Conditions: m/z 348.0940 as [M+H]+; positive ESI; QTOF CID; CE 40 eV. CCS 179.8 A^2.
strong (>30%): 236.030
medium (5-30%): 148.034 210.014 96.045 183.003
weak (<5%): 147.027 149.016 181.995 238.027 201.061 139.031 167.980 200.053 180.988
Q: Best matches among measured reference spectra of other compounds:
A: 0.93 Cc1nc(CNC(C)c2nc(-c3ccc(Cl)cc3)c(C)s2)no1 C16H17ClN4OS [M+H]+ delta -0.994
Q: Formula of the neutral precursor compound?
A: C17H18ClN3OS
Q: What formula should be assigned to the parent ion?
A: C17H19ClN3OS+
Q: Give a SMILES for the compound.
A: Cc1cnc(CNC(C)c2nc(-c3ccc(Cl)cc3)c(C)s2)o1
